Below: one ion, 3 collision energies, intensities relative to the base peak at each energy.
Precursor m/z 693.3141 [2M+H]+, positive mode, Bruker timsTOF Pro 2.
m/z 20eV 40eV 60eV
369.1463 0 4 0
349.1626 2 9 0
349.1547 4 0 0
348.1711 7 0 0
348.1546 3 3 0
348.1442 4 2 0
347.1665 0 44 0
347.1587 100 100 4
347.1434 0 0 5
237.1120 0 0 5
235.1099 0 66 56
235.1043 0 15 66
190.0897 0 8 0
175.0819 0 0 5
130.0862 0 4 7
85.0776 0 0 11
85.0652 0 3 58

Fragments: 347.1587 C18H23N2O5+, 85.0776 C4H9N2+, 85.0652 C5H9O+
Formula: C18H22N2O5
Smiles: c1c(C(=O)OC)ccc2c1CCC(NC(=O)C1CCCCO1)C(=O)N2
